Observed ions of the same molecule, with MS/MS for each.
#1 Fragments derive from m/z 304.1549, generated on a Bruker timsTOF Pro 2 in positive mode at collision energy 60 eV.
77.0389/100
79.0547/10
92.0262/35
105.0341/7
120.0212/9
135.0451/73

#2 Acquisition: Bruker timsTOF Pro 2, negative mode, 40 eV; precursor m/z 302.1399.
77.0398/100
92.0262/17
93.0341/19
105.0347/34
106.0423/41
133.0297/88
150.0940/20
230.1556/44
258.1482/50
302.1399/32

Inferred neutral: 303.1476 from 304.1549 as [M+H]+; 303.1472 from 302.1399 as [M-H]-
What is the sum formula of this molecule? C17H21NO4. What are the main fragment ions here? from the [M+H]+ precursor, 135.0451 C8H7O2+, 120.0212 C7H4O2+, 92.0262 C6H4O+, 79.0547 C6H7+, 77.0389 C6H5+. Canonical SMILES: COc1ccccc1C(=O)N1CCC(C(=O)O)C2CCCC21.
